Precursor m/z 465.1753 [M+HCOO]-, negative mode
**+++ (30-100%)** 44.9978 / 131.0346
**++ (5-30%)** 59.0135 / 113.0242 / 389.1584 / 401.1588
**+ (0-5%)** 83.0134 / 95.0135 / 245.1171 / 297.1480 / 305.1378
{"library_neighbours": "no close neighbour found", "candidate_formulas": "C20H34Cl2N2OS (+0.5 ppm), C21H31F3OS2 (+0.6 ppm), C12H26F2N6O8 (-2.2 ppm), C20H27F3O6 (+2.7 ppm), C22H28O8 (-3.1 ppm); 75 CHNOPSFCl formulas within 5 ppm", "formula": "C22H28O8", "fragments": "401.1588 C22H25O7-, 131.0346 C5H7O4-, 113.0242 C5H5O3-, 59.0135 C2H3O2-, 44.9978 CHO2-", "class": "Prenol lipids", "np_class": "Terpenoids > Sesquiterpenoids > Germacrane sesquiterpenoids", "smiles": "C=C1C(=O)OC2C=C(C)C(OC(C)=O)CC=C(C)CC(OC(=O)C(=CCO)CO)C12", "main_family": "Asteraceae", "instrument": "Orbitrap ID-X", "collision_energy": "NCE 15"}
